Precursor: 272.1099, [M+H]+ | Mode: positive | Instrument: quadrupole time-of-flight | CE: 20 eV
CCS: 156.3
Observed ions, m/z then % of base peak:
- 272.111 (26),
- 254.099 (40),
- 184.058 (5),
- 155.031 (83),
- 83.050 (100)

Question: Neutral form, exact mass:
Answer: 271.1020
Question: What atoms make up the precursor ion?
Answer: C13H16F2NO3+
Question: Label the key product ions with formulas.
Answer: 254.099 C13H14F2NO2+, 184.058 C9H8F2NO+, 155.031 C8H5F2O+, 83.050 C5H7O+
Question: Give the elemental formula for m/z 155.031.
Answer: C8H5F2O+
Question: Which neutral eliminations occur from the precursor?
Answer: H2O (water) to 254.099; C4H8O2 (C4H8O2) to 184.058
Question: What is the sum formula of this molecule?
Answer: C13H15F2NO3
Question: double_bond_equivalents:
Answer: 6
Question: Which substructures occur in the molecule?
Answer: amide; alcohol; benzene ring; aryl fluoride
Question: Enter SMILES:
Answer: Cc1cc(C(=O)NCC2(O)CCOC2)c(F)cc1F
